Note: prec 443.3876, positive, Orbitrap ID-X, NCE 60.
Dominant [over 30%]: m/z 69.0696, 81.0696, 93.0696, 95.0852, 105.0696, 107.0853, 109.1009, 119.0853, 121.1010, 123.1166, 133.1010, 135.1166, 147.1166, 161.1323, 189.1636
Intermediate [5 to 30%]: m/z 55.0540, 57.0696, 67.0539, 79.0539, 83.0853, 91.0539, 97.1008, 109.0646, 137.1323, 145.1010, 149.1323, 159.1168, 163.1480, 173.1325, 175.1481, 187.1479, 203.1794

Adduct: [M+H-H2O]+
Candidate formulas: C24H53N4O2P (+0.6 ppm), C30H52O3 (-1.6 ppm), C23H49FN6O2 (+1.7 ppm), C27H53FO4 (-4.1 ppm); 9 CHNOPSFCl formulas within 5 ppm
Formula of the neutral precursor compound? C30H52O3
Fragment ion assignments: 135.1166 C10H15+; 109.1009 C8H13+; 107.0853 C8H11+; 95.0852 C7H11+; 81.0696 C6H9+
Key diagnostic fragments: 69.0696 = prenyl cation
Compound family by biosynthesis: Terpenoids / Triterpenoids
Record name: Protopanaxadiol
Identify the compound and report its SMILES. CC(C)=CCCC(C)(O)C1CCC2(C)C1C(O)CC1C3(C)CCC(O)C(C)(C)C3CCC12C
From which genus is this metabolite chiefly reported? Betula
